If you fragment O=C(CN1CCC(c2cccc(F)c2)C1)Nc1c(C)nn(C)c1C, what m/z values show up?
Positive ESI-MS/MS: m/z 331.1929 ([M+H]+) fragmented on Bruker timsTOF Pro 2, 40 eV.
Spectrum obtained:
MAJOR, above 30% of base peak: [178.1035 [C11H13FN+]	149.0767 [C10H10F+]]
MODERATE, 5-30%: [109.0453 [C7H6F+]]
MINOR, below 5%: [147.0610 [C10H8F+]]
